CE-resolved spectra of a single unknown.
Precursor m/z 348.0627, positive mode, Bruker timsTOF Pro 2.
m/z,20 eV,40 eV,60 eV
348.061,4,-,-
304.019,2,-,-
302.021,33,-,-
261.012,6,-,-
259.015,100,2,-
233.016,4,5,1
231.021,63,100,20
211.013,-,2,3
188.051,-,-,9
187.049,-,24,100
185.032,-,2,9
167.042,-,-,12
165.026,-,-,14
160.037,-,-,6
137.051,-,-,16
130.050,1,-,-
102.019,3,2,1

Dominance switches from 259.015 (C10H6F3N2OS+) to 187.049 (C8H6F3N2+) across the collision energy range.
adduct: [M+H]+
fragments: 302.021 C11H7F3N3O2S+, 259.015 C10H6F3N2OS+, 187.049 C8H6F3N2+, 167.042 C8H5F2N2+, 165.026 C8H3F2N2+
formula: C13H12F3N3O3S
smiles: c1(SCC(=O)NC(=O)OCC)nc(C)cc(C(F)(F)F)c1C#N
